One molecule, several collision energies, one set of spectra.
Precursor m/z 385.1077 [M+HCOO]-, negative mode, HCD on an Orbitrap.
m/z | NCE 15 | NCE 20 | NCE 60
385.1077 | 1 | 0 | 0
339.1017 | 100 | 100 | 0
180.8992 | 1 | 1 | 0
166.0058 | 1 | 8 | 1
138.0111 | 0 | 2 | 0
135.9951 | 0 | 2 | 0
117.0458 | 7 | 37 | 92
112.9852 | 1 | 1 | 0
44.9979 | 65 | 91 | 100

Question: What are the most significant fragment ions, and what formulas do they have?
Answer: 339.1017 C18H16ClN4O-; 117.0458 C7H5N2-
Question: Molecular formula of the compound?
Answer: C18H17ClN4O
Question: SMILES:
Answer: O=C(NCc1ccc(Cl)cc1)N1CC(n2cnc3ccccc32)C1
